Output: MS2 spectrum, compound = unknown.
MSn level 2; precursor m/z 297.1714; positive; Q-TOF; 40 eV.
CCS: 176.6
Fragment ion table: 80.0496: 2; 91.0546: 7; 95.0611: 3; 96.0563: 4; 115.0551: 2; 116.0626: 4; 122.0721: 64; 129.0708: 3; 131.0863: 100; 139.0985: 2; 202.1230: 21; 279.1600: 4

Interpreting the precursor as [M+H]+ gives M = 297.1714 - 1.0073, i.e. 296.1641 Da.
A 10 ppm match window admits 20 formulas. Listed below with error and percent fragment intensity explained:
C17H20N4O +1.4 ppm, 100%
C14H21FN4O2 -2.5 ppm, 98%
C10H17FN10 +6.6 ppm, 98%
C14H24N4OS -10.0 ppm, 98%
Evidence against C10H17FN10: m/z 279.1600 is matched only by C17H19N4+ from C17H20N4O.
Best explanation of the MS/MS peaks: C17H20N4O (+1.4 ppm, RDBE 10).
Observed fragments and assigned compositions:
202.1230 C13H16NO+, loss of C4H5N3
131.0863 C10H11+, loss of C7H10N4O
122.0721 C6H8N3+, loss of C11H13NO
116.0626 C9H8+, loss of C8H13N4O
91.0546 C7H7+, loss of C10H14N4O; benzyl/tropylium
Everything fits O=C(Cc1ccc2c(c1)CCC2)NCCNc1ncccn1, a C17H20N4O molecule.
